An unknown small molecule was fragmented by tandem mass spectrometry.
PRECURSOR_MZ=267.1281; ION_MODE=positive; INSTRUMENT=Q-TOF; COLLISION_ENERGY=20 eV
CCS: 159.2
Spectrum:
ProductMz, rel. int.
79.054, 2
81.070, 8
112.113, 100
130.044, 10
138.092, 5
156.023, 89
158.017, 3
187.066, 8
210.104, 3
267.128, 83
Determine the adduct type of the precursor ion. [M+H-H2O]+. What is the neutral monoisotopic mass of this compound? 284.1307. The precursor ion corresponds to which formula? C12H19N4OS+. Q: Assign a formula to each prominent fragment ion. 187.066 C6H11N4OS+; 156.023 C5H6N3OS+; 130.044 C4H8N3S+; 112.113 C7H14N+; 81.070 C6H9+. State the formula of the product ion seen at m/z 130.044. C4H8N3S+. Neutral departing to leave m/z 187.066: C6H8. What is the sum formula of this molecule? C12H20N4O2S. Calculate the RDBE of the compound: 5. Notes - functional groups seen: alcohol, urea. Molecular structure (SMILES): CCc1nnc(NC(=O)N(C)CC2(O)CCCC2)s1. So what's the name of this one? 3-(5-ethyl-1,3,4-thiadiazol-2-yl)-1-[(1-hydroxycyclopentyl)methyl]-1-methylurea.
